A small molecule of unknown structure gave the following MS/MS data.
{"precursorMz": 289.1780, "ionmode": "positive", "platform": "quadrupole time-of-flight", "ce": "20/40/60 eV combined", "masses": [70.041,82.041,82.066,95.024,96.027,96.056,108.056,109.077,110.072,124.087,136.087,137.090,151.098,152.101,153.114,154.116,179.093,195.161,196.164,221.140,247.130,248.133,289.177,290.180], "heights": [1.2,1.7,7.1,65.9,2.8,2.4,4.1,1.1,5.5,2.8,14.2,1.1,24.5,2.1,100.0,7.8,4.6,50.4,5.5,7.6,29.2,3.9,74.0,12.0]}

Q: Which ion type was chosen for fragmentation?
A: [M+H]+
Q: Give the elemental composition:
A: C14H20N6O
Q: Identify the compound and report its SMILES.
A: CC(C)n1cnnc1C1CCN(C(=O)c2cn[nH]c2)CC1
